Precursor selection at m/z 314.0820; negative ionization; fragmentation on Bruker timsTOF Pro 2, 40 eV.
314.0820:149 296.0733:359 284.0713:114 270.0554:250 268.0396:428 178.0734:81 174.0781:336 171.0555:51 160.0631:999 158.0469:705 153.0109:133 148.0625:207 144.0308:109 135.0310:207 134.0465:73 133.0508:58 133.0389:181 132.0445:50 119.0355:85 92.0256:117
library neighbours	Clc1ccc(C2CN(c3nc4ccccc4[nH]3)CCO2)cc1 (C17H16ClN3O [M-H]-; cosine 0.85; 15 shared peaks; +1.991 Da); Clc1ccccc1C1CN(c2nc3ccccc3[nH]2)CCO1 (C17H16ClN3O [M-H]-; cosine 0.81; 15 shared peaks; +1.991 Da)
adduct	[M-H]-
formula	C15H14ClN5O
fragments	296.0733 C15H11ClN5-; 268.0396 C13H7ClN5-; 174.0781 C8H8N5-; 160.0631 C7H6N5-; 158.0469 C7H4N5-
neutral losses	H2O (water) to 296.0733
smiles	Clc1ccc(C2CN(c3ncnc4[nH]ncc34)CCO2)cc1
